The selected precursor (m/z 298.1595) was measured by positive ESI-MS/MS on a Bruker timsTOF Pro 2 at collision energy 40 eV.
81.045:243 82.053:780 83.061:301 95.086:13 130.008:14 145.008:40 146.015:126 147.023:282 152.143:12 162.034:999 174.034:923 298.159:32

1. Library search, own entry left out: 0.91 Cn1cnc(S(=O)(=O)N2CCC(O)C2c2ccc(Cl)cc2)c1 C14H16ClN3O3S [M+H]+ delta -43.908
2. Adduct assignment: [M+H]+
3. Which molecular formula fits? C14H23N3O2S
4. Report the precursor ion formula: C14H24N3O2S+
5. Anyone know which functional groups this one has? sulfonamide; imidazole
6. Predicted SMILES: CC(C)C1N(S(=O)(=O)c2cn(C)cn2)CC12CCCC2
